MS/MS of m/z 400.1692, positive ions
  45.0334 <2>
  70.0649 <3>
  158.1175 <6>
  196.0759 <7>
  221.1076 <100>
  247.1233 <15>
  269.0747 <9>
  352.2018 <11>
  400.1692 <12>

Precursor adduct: [M+H]+
Neutral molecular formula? C21H25N3O3S
Major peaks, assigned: 352.2018 C21H26N3O2+; 269.0747 C15H13N2OS+; 247.1233 C17H15N2+; 221.1076 C15H13N2+; 158.1175 C8H16NO2+
What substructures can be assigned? alcohol; tertiary amine; benzene ring; piperazine
Output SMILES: c1cccc2c1[S+]([O-])c1ccccc1C(N1CCN(CCOCCO)CC1)=N2
Chemical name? Quetiapine Sulfoxide
Which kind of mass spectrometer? Orbitrap ID-X
Collision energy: stepped or merged NCE 20/30/60
